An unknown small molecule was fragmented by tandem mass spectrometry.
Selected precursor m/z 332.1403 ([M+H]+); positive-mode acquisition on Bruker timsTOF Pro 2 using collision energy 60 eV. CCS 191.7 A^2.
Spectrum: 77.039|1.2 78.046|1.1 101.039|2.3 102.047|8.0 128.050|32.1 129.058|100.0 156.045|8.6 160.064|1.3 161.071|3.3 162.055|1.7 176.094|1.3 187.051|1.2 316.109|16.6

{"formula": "C20H17N3O2", "smiles": "CC(C)c1nc2cc(NC(=O)c3cccc4ncccc34)ccc2o1"}
